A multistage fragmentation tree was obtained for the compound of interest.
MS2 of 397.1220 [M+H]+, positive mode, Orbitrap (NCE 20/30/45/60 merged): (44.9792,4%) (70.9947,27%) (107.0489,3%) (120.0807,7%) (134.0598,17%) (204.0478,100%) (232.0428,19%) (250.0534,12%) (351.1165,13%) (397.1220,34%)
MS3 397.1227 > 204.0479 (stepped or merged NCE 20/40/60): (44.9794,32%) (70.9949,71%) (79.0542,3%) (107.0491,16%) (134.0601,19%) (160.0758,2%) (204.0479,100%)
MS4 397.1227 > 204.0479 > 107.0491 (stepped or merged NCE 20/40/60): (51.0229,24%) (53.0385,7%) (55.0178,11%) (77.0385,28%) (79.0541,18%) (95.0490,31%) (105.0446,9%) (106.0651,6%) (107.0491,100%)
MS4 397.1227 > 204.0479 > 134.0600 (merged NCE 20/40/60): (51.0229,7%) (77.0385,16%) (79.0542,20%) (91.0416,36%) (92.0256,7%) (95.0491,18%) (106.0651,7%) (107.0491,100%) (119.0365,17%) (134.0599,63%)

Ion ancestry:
C21H21N2O4S+ -(C10H11NO3)-> C11H10NOS+ -(C4H3NS)-> C7H7O+
C21H21N2O4S+ -(C10H11NO3)-> C11H10NOS+ -(C3H2S)-> C8H8NO+
FORMULA	C21H20N2O4S
SMILES	COc1ccccc1-c1nc(CC(=O)NC(Cc2ccccc2)C(=O)O)cs1
